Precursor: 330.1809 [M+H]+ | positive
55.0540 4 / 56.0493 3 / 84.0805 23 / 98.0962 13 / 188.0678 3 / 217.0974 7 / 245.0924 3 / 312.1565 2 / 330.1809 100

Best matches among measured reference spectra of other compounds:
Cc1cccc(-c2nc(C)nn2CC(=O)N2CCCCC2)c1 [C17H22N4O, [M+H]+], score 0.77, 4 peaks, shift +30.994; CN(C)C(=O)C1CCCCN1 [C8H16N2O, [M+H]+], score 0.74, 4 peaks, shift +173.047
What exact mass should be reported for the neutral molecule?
329.1739
Formulas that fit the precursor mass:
C18H23N3O3 (-1.0 ppm), C13H24ClN7O (+1.6 ppm), C13H23F4N3O2 (+3.0 ppm), C15H24FN3O4 (-4.4 ppm); 17 CHNOPSFCl formulas within 5 ppm
What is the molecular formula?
C18H23N3O3
Precursor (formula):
C18H24N3O3+
Assign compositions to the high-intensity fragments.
245.0924 C13H13N2O3+, 217.0974 C12H13N2O2+, 98.0962 C6H12N+, 84.0805 C5H10N+, 55.0540 C4H7+
Inferred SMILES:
CCc1nc2cc3c(cc2n1CC(=O)N1CCCCC1)OCCO3
Instrument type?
Orbitrap ID-X
Energy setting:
NCE 20/60 merged
